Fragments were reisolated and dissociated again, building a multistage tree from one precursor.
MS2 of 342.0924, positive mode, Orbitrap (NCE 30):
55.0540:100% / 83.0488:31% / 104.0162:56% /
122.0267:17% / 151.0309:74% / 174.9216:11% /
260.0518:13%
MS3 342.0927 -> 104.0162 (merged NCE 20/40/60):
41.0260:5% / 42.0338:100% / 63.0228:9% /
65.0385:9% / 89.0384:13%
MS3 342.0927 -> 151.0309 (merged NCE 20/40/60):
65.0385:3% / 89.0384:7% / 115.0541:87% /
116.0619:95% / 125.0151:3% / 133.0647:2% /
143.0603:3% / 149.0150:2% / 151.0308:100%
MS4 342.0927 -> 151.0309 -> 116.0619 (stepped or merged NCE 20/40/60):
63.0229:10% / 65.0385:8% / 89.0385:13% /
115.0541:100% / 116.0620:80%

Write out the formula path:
C16H21ClNO3S+ -(C13H15ClO2)-> C3H6NOS+
C16H21ClNO3S+ -(C7H13NO3S)-> C9H8Cl+ -(Cl)-> C9H8+
Identify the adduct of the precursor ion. [M+H]+. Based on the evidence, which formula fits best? C16H20ClNO3S. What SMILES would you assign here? O=C(C1CCC1)N1CCC(c2ccccc2Cl)S(=O)(=O)CC1.
